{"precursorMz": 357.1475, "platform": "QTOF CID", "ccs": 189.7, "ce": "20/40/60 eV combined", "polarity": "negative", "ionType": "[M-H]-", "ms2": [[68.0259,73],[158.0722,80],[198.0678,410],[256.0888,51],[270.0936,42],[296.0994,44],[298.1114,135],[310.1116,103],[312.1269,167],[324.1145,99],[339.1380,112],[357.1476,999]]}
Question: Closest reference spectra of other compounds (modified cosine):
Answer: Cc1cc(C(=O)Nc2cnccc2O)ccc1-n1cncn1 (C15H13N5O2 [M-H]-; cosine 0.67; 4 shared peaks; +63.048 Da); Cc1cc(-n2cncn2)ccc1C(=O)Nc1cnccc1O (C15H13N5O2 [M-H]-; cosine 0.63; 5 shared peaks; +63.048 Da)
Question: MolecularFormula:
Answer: C20H18N6O
Question: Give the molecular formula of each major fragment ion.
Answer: 339.1380 C20H15N6-; 324.1145 C19H12N6-; 198.0678 C11H8N3O-
Question: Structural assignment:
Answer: c1ncn(-c2ccc(C(=O)Nc3ccccc3-c3nc(C)c[nH]3)cc2C)n1
